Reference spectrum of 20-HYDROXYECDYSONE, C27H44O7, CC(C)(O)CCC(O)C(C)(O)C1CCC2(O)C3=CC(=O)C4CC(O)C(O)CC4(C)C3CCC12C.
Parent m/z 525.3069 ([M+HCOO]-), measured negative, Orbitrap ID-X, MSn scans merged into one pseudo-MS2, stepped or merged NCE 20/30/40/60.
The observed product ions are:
**+++ (30-100%)** 479.300 / 159.103 / 83.050 / 71.050 / 57.034 / 44.998
**++ (5-30%)** 525.306 / 319.190 / 301.180 / 123.082 / 115.076 / 85.029 / 43.019 / 41.003
**+ (0-5%)** 87.081
